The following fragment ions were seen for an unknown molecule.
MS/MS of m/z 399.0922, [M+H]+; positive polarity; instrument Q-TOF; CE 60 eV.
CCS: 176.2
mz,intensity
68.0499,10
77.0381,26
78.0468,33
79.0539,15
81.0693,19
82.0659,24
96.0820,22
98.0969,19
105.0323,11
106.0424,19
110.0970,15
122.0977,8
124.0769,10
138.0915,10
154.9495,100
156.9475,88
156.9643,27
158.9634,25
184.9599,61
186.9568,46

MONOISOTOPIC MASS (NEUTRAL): 398.0841
Formula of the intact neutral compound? C17H23BrN2O4
Substructures: carboxylic acid; amide; tertiary amine; benzene ring; aryl bromide
Structure, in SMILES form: CN(CC(=O)O)C1CCCN(C(=O)COc2cccc(Br)c2)CC1
Identity: 2-({1-[2-(3-bromophenoxy)acetyl]azepan-4-yl}(methyl)amino)acetic acid
